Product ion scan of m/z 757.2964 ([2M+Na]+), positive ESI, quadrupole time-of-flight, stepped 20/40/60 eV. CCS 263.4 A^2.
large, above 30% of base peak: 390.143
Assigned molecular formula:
C20H21N3O4
Note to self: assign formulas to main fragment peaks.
390.143 C20H21N3NaO4+
